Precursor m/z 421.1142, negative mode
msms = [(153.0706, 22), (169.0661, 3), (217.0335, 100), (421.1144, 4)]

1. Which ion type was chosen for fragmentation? [M-H]-
2. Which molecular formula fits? C22H19FN4O2S
3. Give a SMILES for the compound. c1ccccc1-c1cccc(S(=O)(=O)Nc2nnn(Cc3cccc(F)c3)c2C)c1
4. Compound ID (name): N-{1-[(3-fluorophenyl)methyl]-5-methyl-1H-1,2,3-triazol-4-yl}-[1,1'-biphenyl]-3-sulfonamide
5. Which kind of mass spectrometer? Bruker timsTOF Pro 2
6. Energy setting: 20/40/60 eV combined
7. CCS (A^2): 202.3
